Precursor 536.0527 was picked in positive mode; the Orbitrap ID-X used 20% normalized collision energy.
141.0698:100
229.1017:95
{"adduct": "[M+H]+", "formula": "C27H22BrNO4S", "fragments": "141.0698 C11H9+", "class": "Phenylpropanoids and polyketides > Cinnamic acids and derivatives", "smiles": "COc1ccc(Br)cc1S(=O)(=O)NC(=O)C=Cc1ccccc1Cc1ccc2ccccc2c1"}
